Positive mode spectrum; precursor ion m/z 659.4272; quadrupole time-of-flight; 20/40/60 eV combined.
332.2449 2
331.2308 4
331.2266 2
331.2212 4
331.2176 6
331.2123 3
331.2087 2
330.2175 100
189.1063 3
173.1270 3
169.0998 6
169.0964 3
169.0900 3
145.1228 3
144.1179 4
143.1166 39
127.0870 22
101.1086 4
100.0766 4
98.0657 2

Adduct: [2M+H]+
Formula: C19H27N3O2
Precursor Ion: C38H55N6O4+
Fragments: 330.2175 C19H28N3O2+; 143.1166 C7H15N2O+; 127.0870 C6H11N2O+; 101.1086 C5H13N2+; 100.0766 C5H10NO+
Name: 4-acetyl-N-{[1-(2-methylphenyl)cyclopropyl]methyl}-1,4-diazepane-1-carboxamide
Smiles: C1CCN(C(C)=O)CCN1C(=O)NCC1(c2ccccc2C)CC1
